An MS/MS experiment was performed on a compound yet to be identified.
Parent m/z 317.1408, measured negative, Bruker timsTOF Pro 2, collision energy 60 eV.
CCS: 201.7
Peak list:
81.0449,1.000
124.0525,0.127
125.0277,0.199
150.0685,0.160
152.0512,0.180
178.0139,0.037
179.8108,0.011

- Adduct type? [M-H]-
- Formula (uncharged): C16H19FN4O2
- Annotated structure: COc1cc(F)ccc1N1CCN(C(=O)c2c[nH]c(C)n2)CC1
